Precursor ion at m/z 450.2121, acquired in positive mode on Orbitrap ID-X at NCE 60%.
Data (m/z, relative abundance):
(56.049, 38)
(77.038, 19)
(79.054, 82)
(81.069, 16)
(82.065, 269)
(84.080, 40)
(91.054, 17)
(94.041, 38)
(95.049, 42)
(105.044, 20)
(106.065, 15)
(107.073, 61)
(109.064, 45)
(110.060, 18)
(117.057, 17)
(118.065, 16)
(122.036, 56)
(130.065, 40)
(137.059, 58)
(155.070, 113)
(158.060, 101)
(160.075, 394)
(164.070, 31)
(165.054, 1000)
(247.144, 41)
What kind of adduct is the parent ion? [M+H]+
Which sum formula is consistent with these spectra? C24H27N5O4
Fragment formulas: 165.054 C9H9O3+, 160.075 C10H10NO+, 158.060 C10H8NO+, 137.059 C8H9O2+, 109.064 C7H9O+, 107.073 C7H9N+, 82.065 C5H8N+, 79.054 C6H7+
Q: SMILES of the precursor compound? COc1ccc(C(=O)NC2CCN(C(=O)c3cn(-c4ccccc4C)nn3)CC2)cc1OC
